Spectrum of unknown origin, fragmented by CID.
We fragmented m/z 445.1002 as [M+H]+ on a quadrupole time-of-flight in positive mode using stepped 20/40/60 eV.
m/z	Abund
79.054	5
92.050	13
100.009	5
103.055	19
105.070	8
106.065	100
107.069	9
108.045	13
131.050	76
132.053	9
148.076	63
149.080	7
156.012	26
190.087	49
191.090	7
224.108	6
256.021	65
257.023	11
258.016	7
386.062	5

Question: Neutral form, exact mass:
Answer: 444.0926
Question: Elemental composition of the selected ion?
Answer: C20H21N4O4S2+
Question: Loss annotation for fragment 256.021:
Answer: C11H11NO2
Question: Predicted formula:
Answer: C20H20N4O4S2
Question: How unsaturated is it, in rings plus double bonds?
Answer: 13
Question: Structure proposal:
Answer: c1cccc(C(CC(=O)Nc2ccc(S(=O)(=O)Nc3nccs3)cc2)NC(C)=O)c1
